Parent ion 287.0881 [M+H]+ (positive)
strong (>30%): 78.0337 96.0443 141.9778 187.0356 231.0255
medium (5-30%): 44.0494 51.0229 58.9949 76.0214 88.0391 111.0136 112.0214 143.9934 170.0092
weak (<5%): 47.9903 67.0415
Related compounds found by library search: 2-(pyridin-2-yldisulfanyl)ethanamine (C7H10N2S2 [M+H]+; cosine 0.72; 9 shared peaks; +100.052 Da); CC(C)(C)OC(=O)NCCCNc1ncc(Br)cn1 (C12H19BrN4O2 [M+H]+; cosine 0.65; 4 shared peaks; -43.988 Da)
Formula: C12H18N2O2S2
From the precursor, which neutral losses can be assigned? C4H8 (butene) to 231.0255, C5H8O2 (a Boc group, as isobutene + CO2) to 187.0356
Which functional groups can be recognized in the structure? carbamate; pyridine
Structure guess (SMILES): CC(C)(C)OC(=O)NCCSSc1ccccn1
Which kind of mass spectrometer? Orbitrap ID-X, MSn scans merged into one pseudo-MS2
Collision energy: stepped or merged NCE 15/20/40/60
